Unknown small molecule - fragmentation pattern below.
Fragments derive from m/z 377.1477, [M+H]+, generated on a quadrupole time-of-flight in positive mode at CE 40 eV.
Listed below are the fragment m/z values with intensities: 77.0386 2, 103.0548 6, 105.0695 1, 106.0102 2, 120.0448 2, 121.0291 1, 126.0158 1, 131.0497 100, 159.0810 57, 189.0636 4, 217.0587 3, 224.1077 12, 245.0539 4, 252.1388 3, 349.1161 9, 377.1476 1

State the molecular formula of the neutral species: C20H19F3N2O2
Assigned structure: O=C(NCC(F)(F)F)c1ccc(NC(=O)c2ccc(C3CCC3)cc2)cc1
